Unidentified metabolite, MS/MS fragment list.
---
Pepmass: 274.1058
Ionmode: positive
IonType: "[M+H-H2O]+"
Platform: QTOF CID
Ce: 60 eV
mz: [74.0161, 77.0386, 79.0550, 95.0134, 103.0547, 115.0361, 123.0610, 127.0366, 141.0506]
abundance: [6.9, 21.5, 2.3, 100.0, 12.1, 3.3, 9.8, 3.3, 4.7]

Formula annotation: C13H16F3NO3. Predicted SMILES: O=C(NCC1(O)CCCC(C(F)(F)F)C1)c1ccco1.
